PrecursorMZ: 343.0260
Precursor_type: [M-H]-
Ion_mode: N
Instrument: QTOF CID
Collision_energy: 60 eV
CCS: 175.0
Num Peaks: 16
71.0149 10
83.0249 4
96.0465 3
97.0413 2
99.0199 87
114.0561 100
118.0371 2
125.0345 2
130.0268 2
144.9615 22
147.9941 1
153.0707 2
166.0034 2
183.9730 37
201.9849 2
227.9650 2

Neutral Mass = 344.0331
Precursor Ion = C14H13Cl2N2O4-
Fragments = 183.9730 C8H4Cl2N-; 144.9615 C6H3Cl2-; 114.0561 C5H8NO2-; 99.0199 C3H3N2O2-; 71.0149 C3H3O2-
Formula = C14H14Cl2N2O4
Rdbe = 8
Smiles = O=C(CNC(=O)c1ccc(Cl)c(Cl)c1)NC1CC(C(=O)O)C1
